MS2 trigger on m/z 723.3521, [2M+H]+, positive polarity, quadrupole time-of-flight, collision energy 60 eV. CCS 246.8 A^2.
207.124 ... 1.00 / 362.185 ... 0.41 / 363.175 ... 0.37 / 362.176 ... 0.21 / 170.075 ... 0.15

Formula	C18H21F2N5O
Fragments	207.124 C10H15N4O+
Groups	amide; aniline nitrogen; benzene ring; pyrimidine; aryl fluoride
Smiles	CNc1nc(C)cc(C(=O)N2CCCN(c3ccc(F)c(F)c3)CC2)n1
